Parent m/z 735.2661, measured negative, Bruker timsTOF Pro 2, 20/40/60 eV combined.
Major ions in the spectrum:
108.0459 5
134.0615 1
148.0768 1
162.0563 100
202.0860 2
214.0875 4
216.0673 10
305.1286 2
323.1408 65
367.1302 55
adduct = [2M-H]-
neutral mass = 368.1372
formula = C20H20N2O5
precursor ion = C40H39N4O10-
rdbe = 12
groups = carboxylic acid; amide; lactam; benzene ring
smiles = CC1Oc2ccccc2N(CCC(=O)NC(C(=O)O)c2ccccc2)C1=O
